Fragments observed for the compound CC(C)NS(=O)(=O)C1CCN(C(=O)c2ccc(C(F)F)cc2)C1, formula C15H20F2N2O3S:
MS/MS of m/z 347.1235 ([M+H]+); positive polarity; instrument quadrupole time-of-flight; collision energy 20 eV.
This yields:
| m/e | Height |
| :-: | :-: |
| 155.031 | 887 |
| 224.089 | 62 |
| 288.051 | 31 |
| 305.078 | 156 |
| 347.124 | 999 |
CCS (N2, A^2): 179.4
